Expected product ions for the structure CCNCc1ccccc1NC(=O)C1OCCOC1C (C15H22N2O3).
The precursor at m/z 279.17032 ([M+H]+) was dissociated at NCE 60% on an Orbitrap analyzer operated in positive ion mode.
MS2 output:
over 30%: 101.05933 [C5H9O2+], 57.03322 [C3H5O+], 106.06474 [C7H8N+], 73.02805 [C3H5O2+], 45.03332 [C2H5O+]. 5 to 30%: 87.04367 [C4H7O2+], 134.05966 [C8H8NO+], 91.05383 [C7H7+], 43.01769 [C2H3O+], 116.04910 [C8H6N+], 75.04368 [C3H7O2+], 118.06472 [C8H8N+], 134.09597 [C9H12N+], 132.08038 [C9H10N+], 132.04395 [C8H6NO+], 144.08046 [C10H10N+].
